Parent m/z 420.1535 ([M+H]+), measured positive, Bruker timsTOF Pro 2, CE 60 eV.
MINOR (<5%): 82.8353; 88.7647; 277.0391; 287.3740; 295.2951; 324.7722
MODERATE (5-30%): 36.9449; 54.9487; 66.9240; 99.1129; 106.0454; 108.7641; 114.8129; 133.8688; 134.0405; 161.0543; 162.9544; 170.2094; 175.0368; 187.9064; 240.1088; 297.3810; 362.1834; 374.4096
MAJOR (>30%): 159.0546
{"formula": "C21H20F3N3O3", "precursor_ion": "C21H21F3N3O3+", "groups": "amide, benzene ring, pyridine, imidazole, trifluoromethyl", "smiles": "Cc1nc(C(=O)NC2(c3cccc(OC(F)(F)F)c3)CCOCC2)c2ccccn12", "name": "3-methyl-N-{4-[3-(trifluoromethoxy)phenyl]oxan-4-yl}imidazo[1,5-a]pyridine-1-carboxamide"}
